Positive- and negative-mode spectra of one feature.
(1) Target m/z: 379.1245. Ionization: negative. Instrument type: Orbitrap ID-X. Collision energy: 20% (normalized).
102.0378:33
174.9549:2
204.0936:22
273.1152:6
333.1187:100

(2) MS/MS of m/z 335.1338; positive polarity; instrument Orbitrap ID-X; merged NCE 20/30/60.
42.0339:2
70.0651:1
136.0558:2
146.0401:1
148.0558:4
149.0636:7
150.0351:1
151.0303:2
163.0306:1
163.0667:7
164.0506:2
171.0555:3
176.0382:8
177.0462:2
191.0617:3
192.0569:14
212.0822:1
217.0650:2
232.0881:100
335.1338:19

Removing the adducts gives 334.1263 from 379.1245 as [M+HCOO]-, 334.1265 from 335.1338 as [M+H]+.
Formula	C16H19FN4OS
Fragments	from the [M+HCOO]- precursor, 333.1187 C16H18FN4OS-; 273.1152 C14H14FN4O-; 204.0936 C11H11FN3-; 102.0378 C4H8NS-
Smiles	c1(C)cc(C)n(-c2ccc(NC(=O)N3CCSCC3)cc2F)n1
